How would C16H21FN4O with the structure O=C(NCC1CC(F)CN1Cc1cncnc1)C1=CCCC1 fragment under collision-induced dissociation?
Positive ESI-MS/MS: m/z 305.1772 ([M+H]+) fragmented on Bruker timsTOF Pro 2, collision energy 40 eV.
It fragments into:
Ion m/z|intensity
65.039|27
67.054|82
80.050|128
93.045|192
95.049|1000
112.076|28
174.104|34
194.109|206
